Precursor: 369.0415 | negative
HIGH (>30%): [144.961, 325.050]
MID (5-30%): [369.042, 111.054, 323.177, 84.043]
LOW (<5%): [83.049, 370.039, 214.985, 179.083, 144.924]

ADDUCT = [M-H]-
CANDIDATE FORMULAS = C16H16Cl2N2O4 (+0.2 ppm), C9H15ClF4N4O3S (-0.5 ppm), C8H7F5N10S (-2.2 ppm); 183 CHNOPSFCl formulas within 10 ppm
FORMULA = C16H16Cl2N2O4
PRECURSOR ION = C16H15Cl2N2O4-
FRAGMENTS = 325.050 C15H15Cl2N2O2-; 144.961 C6H3Cl2-; 83.049 C5H7O-
SMILES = C1CN(C(=O)C2(C(=O)O)CC2)CCN1C(=O)c1cccc(Cl)c1Cl
INSTRUMENT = Bruker timsTOF Pro 2
COLLISION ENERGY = 20 eV
CCS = 193.2
